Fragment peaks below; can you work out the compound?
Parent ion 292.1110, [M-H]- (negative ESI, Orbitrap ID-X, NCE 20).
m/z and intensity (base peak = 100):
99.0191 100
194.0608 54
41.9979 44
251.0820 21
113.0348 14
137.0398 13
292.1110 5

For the [M-H]- case the neutral comes to 292.1110 + 1.0073 = 293.1183 Da.
A 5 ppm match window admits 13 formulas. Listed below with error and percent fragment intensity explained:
C16H20ClNO2 +0.1 ppm, 26%
C15H20NO3P +0.7 ppm, 26%
C11H17F2N3O4 -1.5 ppm, 78%
C14H16FN3O3 +2.4 ppm, 100%
C14H16FN3O3 explains the most fragment signal, so it is taken as the formula (+2.4 ppm, 8 rings plus double bonds).
Key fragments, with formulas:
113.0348 C4H5N2O2-, loss of C10H10FNO
41.9979 CNO-, loss of C13H15FN2O2; cyanate
The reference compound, Cc1nocc1NC(=O)NCC(C)(O)c1ccc(F)cc1, has the formula C14H16FN3O3.
FYI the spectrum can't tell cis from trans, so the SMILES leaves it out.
